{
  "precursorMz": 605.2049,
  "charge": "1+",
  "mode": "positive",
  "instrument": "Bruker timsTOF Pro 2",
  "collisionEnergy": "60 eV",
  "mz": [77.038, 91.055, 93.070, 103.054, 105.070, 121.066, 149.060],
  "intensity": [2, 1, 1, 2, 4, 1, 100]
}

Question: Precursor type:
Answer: [2M+H]+
Question: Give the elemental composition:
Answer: C17H18O3S
Question: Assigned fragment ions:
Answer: 149.060 C9H9O2+; 105.070 C8H9+
Question: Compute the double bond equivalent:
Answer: 9
Question: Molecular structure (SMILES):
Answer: Cc1ccc(CS(=O)Cc2cccc3c2OCCO3)cc1
Question: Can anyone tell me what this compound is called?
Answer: 5-{[(4-methylphenyl)methanesulfinyl]methyl}-2,3-dihydro-1,4-benzodioxine
